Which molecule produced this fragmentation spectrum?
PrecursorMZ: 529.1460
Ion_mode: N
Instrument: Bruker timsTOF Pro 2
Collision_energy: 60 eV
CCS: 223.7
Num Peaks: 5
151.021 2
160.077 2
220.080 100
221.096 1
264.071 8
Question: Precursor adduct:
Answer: [2M-H]-
Question: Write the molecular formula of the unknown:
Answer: C13H15NO3S
Question: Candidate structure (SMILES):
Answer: O=C(O)c1cccc(C(=O)N2CCCSCC2)c1
